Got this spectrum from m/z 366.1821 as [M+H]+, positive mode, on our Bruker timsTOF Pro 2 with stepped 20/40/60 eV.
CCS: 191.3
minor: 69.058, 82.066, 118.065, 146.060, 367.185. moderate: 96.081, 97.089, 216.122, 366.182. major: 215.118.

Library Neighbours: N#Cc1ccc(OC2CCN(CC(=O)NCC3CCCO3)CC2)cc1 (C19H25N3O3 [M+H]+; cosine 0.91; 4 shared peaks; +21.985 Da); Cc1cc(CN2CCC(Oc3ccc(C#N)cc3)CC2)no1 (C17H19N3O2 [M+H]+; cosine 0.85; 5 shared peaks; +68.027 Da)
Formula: C21H23N3O3
Smiles: COc1ccc(NC(=O)C2CCCN2CCOc2cccc(C#N)c2)cc1
